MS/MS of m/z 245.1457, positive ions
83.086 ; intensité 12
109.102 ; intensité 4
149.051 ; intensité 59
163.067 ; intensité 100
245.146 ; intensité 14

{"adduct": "[M+H-H2O]+", "neutral_mass": "262.1481", "candidate_formulas": "C17H23Cl (+0.6 ppm), C13H24FO2P (-3.1 ppm), C15H19FN2O (+3.2 ppm), C10H19F5N2 (+8.2 ppm), C12H23FN2OS (-9.6 ppm); 10 CHNOPSFCl formulas within 10 ppm", "formula": "C15H19FN2O", "fragments": "163.067 C9H8FN2+, 149.051 C8H6FN2+, 109.102 C8H13+, 83.086 C6H11+", "smiles": "N#Cc1c(F)cccc1NCC(O)C1CCCCC1", "name": "2-[(2-cyclohexyl-2-hydroxyethyl)amino]-6-fluorobenzonitrile", "instrument": "Bruker timsTOF Pro 2", "collision_energy": "20 eV", "ccs": "163.5"}
